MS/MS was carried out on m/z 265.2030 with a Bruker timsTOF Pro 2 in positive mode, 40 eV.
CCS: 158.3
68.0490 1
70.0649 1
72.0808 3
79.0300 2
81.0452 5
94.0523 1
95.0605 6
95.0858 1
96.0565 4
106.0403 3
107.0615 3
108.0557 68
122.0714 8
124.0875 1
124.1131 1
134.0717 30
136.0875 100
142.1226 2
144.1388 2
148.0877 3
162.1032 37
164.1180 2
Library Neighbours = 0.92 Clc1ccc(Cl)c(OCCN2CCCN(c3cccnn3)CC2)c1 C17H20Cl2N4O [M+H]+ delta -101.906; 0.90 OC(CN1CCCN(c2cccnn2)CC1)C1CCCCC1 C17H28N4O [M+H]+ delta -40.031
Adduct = [M+H]+
Formula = C14H24N4O
Precursor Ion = C14H25N4O+
Smiles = CC(C)C(O)CN1CCCN(c2cccnn2)CC1
Name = 3-methyl-1-[4-(pyridazin-3-yl)-1,4-diazepan-1-yl]butan-2-ol
